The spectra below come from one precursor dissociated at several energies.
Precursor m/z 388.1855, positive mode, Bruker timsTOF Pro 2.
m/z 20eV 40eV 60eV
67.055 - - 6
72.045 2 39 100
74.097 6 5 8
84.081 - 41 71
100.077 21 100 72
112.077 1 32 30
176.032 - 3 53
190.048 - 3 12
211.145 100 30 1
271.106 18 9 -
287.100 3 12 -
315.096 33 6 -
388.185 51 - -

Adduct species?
[M+H]+
Peak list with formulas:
315.096 C14H14F3N2O3+, 287.100 C13H14F3N2O2+, 271.106 C13H14F3N2O+, 190.048 C8H7F3NO+, 176.032 C7H5F3NO+, 112.077 C6H10NO+, 100.077 C5H10NO+, 84.081 C5H10N+
Suggest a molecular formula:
C18H24F3N3O3
Molecule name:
N1,N1-diethyl-N3-[4-(trifluoromethoxy)phenyl]piperidine-1,3-dicarboxamide
Suggested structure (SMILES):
CCN(CC)C(=O)N1CCCC(C(=O)Nc2ccc(OC(F)(F)F)cc2)C1
